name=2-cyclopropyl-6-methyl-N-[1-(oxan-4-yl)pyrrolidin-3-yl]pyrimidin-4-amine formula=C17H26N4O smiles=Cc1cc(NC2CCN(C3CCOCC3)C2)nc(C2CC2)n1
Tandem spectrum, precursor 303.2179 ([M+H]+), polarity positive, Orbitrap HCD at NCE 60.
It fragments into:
43.0177; 13
55.0540; 26
57.0696; 14
67.0539; 24
68.0492; 10
70.0648; 100
82.0648; 10
84.0805; 29
110.0962; 71
135.0915; 54
150.1025; 43
174.1028; 22
176.1184; 11
190.1342; 20
202.1341; 10
303.2197; 10
